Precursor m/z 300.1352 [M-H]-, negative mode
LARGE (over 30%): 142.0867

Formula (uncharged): C16H19N3O3
Major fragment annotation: 142.0867 C7H12NO2-
What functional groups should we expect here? carboxylic acid, amide, pyridine, piperidine, pyrazole
Resolved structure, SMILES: n12ccccc1c(CC(=O)N1CCCC(C)(C(=O)O)C1)cn2
Which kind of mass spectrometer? Orbitrap ID-X
Which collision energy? NCE 30%
